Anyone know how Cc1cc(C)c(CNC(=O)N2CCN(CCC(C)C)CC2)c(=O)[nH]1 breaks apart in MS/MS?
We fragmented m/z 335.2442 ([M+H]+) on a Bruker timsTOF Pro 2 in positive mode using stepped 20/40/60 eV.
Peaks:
mz 87.093, intensity 21
mz 93.059, intensity 63
mz 108.082, intensity 125
mz 114.128, intensity 30
mz 136.077, intensity 1000
mz 157.171, intensity 891
mz 179.082, intensity 138
mz 335.246, intensity 20
